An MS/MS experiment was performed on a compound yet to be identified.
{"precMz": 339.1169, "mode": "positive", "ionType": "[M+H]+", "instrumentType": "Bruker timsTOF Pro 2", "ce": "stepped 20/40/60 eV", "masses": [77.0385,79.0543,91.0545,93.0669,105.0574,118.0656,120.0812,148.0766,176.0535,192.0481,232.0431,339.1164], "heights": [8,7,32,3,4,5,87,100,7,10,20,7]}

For [M+H]+ the neutral molecule weighs 339.1169 - 1.0073 = 338.1096.
Taking C19H18N2O2S from the 80 candidates at 10 ppm (+2.1 ppm error, RDBE 12).
My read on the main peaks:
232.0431 C12H10NO2S+, loss of C7H9N
192.0481 C10H10NOS+, loss of C9H9NO
148.0766 C9H10NO+, loss of C10H9NOS
120.0812 C8H10N+, loss of C11H9NO2S
91.0545 C7H7+, loss of C12H12N2O2S
79.0543 C6H7+, loss of C13H12N2O2S
77.0385 C6H5+, loss of C13H14N2O2S; phenyl
Substructures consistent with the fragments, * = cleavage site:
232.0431 *C(=O)Cn1c(-c2ccc(C)cc2)csc1=O
192.0481 *n1c(-c2ccc(C)cc2)csc1=O
148.0766 *CC(=O)N(C)c1ccccc1
91.0545 *c1ccc(C)cc1
Conclusion: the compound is c1(N(C)C(=O)Cn2c(-c3ccc(C)cc3)csc2=O)ccccc1, formula C19H18N2O2S.
